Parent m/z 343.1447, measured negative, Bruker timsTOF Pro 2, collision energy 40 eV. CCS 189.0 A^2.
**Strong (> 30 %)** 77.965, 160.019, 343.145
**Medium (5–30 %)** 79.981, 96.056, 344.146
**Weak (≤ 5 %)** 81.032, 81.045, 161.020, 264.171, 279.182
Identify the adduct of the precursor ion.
[M-H]-
Which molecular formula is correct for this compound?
C14H24N4O4S
Propose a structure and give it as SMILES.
COCC1(CNC(=O)c2cnn(C)c2S(N)(=O)=O)CCCCC1
